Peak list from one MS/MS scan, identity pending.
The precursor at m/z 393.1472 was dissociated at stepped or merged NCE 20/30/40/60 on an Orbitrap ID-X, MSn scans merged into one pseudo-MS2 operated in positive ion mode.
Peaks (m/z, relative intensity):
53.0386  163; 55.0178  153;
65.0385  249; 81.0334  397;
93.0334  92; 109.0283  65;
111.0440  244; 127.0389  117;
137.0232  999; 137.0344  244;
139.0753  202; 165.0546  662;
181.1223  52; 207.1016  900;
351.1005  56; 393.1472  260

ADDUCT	[M+H]+
NEUTRAL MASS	392.1406
PRECURSOR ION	C19H25N2O5S+
FRAGMENTS	351.1005 C16H19N2O5S+, 207.1016 C12H15O3+, 181.1223 C11H17O2+, 165.0546 C9H9O3+, 139.0753 C8H11O2+
NEUTRAL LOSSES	C3H6 (propene) to 351.1005
FORMULA	C19H24N2O5S
RDBE	9
GROUPS	amide; aniline nitrogen; sulfonamide; benzene ring
SMILES	CCCOc1ccc(C(=O)Nc2cccc(NS(C)(=O)=O)c2)cc1OCC
